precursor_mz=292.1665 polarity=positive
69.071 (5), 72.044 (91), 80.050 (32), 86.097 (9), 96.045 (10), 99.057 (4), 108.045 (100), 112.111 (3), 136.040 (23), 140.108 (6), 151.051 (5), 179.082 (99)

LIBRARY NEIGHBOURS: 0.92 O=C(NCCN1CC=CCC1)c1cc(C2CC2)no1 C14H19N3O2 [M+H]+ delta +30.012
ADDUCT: [M+H]+
FORMULA: C15H21N3O3
PRECURSOR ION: C15H22N3O3+
FRAGMENTS: 179.082 C9H11N2O2+; 108.045 C6H6NO+; 72.044 C3H6NO+
SMILES: CC(C)CC1C(=O)NCCN1C(=O)c1cc(C2CC2)no1
INSTRUMENT: Bruker timsTOF Pro 2
COLLISION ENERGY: 40 eV
CCS: 175.4
